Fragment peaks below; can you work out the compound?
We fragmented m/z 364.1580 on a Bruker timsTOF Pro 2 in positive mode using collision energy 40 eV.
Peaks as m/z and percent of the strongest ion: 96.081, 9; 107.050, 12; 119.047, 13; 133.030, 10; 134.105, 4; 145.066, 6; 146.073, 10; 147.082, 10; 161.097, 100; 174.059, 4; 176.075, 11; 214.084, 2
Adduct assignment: [M+H]+
Mass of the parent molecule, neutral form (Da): 363.1504
What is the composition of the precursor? C19H26NO4S+
Which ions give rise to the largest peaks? 176.075 C7H14NO2S+; 174.059 C7H12NO2S+; 161.097 C11H13O+; 146.073 C10H10O+; 145.066 C10H9O+; 133.030 C8H5O2+; 107.050 C7H7O+; 96.081 C6H10N+
Annotate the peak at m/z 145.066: C10H9O+
Name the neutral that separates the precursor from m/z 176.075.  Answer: C12H12O2
Determine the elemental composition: C19H25NO4S
Unsaturation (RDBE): 8
What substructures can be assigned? amide; benzene ring
Give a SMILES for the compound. C=CCN(C(=O)C1CC(C)(C)Oc2ccccc21)C1CCS(=O)(=O)C1
